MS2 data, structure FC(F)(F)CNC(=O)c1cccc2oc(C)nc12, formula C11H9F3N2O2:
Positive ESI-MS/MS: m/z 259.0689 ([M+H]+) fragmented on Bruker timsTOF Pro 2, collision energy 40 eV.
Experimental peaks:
77.0380: 2 C6H5+ | 78.0334: 2 | 91.0179: 18 | 104.0495: 7 C7H6N+ | 106.0289: 13 | 132.0447: 95 C8H6NO+ | 160.0397: 100 C9H6NO2+ | 221.0522: 3 C11H7F2N2O+
Ion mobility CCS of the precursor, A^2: 150.5
